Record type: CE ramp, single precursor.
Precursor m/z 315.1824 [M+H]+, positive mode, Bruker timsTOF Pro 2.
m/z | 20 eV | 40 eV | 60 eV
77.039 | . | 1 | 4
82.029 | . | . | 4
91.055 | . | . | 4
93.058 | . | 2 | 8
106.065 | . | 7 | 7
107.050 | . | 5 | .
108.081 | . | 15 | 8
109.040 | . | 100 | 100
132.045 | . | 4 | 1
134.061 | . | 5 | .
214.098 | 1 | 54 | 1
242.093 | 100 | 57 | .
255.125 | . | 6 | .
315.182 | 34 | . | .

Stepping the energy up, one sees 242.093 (C13H12N3O2+) lose its lead to 109.040 (C5H5N2O+).
fragments	242.093 C13H12N3O2+, 214.098 C12H12N3O+, 109.040 C5H5N2O+, 108.081 C7H10N+
formula	C17H22N4O2
smiles	Cc1ccc(NC(=O)c2cn[nH]c2C)cc1C(=O)N(C)C(C)C
